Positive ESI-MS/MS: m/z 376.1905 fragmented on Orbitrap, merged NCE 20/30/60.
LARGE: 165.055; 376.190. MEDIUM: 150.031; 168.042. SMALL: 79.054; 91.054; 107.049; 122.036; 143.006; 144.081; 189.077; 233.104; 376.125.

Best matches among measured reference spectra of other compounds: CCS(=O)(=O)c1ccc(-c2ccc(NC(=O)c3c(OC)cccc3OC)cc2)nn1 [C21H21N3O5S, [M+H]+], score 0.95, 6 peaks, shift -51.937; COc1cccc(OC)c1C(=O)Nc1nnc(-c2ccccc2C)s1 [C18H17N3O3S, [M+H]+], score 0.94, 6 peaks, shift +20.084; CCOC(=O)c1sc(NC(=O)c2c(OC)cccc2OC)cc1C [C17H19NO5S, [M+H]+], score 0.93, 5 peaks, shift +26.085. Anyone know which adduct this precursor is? [M+H]+. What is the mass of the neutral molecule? 375.1834. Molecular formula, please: C24H25NO3. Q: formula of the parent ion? C24H26NO3+. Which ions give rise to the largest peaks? 165.055 C9H9O3+, 150.031 C8H6O3+, 122.036 C7H6O2+. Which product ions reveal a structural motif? 91.054 = benzyl/tropylium. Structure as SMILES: COc1cccc(OC)c1C(=O)NCCC(c1ccccc1)c1ccccc1.
